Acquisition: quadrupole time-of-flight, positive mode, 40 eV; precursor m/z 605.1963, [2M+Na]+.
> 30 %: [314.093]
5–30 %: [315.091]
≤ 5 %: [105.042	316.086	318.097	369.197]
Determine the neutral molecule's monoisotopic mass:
291.1041
MolecularFormula:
C14H17N3O2S
Functional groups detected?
amide, thioether, benzene ring, imidazole
Structure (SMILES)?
CCOc1ccc(NC(=O)CSc2nccn2C)cc1
Q: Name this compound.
N-(4-ethoxyphenyl)-2-[(1-methyl-1H-imidazol-2-yl)sulfanyl]acetamide
